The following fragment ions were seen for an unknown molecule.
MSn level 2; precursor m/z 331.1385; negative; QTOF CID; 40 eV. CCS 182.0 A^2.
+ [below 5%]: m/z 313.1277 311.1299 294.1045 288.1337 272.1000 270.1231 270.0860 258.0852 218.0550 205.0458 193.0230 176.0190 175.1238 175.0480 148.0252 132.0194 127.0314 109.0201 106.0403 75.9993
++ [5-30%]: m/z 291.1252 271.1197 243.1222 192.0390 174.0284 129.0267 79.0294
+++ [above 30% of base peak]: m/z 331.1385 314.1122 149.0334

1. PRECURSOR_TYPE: [M-H]-
2. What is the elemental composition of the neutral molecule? C14H19F3N4O2
3. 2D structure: Cc1c(C(F)(F)F)n[nH]c1C(=O)N1CCCC(CC(N)=O)CC1
